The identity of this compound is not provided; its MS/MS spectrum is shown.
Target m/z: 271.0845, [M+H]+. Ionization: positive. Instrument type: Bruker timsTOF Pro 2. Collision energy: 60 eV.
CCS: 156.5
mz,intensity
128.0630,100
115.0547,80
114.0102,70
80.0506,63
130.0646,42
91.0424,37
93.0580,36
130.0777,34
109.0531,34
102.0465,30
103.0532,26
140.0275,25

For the [M+H]+ case the neutral comes to 271.0845 - 1.0073 = 270.0772 Da.
Got 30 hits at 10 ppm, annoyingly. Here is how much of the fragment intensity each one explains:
C12H15ClN2O3 +0.4 ppm, 95%
C13H10N4O3 +7.2 ppm, 95%
C18H10N2O -7.7 ppm, 95%
C12H15ClN2O3 and C13H10N4O3 tie on the fragments. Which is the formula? C12H15ClN2O3 (+0.4 ppm, RDBE 6).
Fragment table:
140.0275 C7H7ClN+, loss of C5H9NO3
130.0777 C10H10+, loss of C2H6ClN2O3
128.0630 C10H8+, loss of C2H8ClN2O3
114.0102 C5H5ClN+, loss of C7H11NO3
91.0424 C6H5N+, loss of C6H11ClNO3
Best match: NC(=O)Nc1cc(Cl)ccc1OCC1CCOC1 [C12H15ClN2O3]
